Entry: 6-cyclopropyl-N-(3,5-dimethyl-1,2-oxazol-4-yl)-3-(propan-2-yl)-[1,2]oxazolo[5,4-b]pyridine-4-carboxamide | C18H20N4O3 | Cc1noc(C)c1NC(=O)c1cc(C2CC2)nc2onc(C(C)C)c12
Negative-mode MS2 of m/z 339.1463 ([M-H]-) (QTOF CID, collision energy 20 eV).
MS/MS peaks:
# TALL [>30%]
201.1037 [C12H13N2O-], 213.0550, 339.1470 [C18H19N4O3-]
# MEDIUM [5-30%]
132.0459, 228.0539, 255.0653, 255.1035, 256.1096, 269.1411 [C15H17N4O-], 271.1100, 295.1567 [C17H19N4O-], 296.1307, 297.1364 [C16H17N4O2-], 298.1221 [C16H16N3O3-]
# SHORT [<5%]
227.1090, 253.1102 [C14H13N4O-]
Collision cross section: 185.7
